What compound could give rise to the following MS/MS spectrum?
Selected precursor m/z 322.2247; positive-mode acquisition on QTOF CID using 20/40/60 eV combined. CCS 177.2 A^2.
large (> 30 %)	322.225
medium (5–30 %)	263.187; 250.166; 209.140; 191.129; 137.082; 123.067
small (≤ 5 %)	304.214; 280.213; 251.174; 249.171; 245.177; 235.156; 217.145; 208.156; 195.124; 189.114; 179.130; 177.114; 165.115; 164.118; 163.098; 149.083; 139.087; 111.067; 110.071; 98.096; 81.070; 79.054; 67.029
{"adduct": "[M+H]+", "formula": "C16H27N5O2", "smiles": "OCC(CC)Nc1cc(N2CCCC(CNC(C)=O)C2)ncn1"}
